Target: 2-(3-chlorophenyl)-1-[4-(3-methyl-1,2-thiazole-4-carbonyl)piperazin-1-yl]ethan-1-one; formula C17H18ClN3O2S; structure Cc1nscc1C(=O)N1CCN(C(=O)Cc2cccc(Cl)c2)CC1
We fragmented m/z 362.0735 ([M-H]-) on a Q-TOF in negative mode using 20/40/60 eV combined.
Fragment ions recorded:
98.0067 444 C4H4NS-
125.0173 236 C5H5N2S-
150.9957 454 C8H4ClO-
210.0708 999 C9H12N3OS-
222.0359 186
289.0749 113
321.0476 184 C15H14ClN2O2S-
362.0736 495 C17H17ClN3O2S-
